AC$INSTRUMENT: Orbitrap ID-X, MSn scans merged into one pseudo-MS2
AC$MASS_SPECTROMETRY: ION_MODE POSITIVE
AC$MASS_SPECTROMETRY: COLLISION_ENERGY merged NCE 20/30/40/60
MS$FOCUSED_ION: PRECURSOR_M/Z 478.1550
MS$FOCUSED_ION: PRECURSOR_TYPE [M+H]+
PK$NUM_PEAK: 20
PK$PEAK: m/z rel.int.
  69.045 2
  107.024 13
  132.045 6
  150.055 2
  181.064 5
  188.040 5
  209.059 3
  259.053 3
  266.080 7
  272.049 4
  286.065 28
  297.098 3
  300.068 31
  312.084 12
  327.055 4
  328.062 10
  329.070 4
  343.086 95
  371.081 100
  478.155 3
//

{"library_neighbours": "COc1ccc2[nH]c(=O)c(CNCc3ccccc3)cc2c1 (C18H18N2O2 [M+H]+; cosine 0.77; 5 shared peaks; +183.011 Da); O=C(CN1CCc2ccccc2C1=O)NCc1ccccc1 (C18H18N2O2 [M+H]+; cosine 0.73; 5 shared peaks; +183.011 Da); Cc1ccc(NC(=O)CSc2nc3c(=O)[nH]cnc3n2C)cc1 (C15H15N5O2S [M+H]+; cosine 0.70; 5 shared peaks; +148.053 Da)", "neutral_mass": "477.1471", "candidate_formulas": "C16H22ClF6N7O (-0.3 ppm), C25H24F4NO2P (-0.7 ppm), C24H23N5O4S (+1.4 ppm); 158 CHNOPSFCl formulas within 5 ppm", "formula": "C24H23N5O4S", "fragments": "371.081 C17H15N4O4S+; 343.086 C16H15N4O3S+; 329.070 C15H13N4O3S+; 327.055 C15H11N4O3S+; 132.045 C8H6NO+", "smiles": "n1c(-c2ccccc2OC)nc2c(c1SCC(=O)Nc1ccccc1C)c(=O)n(C)c(=O)n2C"}
